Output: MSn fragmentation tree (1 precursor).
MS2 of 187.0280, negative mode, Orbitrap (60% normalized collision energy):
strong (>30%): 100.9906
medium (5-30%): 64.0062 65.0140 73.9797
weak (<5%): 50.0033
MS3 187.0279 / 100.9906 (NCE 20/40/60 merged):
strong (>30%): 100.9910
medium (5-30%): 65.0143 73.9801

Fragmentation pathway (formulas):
C7H8ClN2O2-, minus C4H6O2 gives C3H2ClN2-
- Adduct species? [M-H]-
- What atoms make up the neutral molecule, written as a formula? C7H9ClN2O2
- Which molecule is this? 2-(4-chloro-1H-pyrazol-1-yl)butanoic acid
- Structure, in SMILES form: C(=O)(O)C(CC)n1cc(Cl)cn1
